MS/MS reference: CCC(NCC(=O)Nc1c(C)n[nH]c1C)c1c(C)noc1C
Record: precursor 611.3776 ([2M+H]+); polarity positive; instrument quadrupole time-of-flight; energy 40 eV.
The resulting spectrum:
mz RelativeIntensity
169.109 100
138.092 70
112.089 10
124.089 4
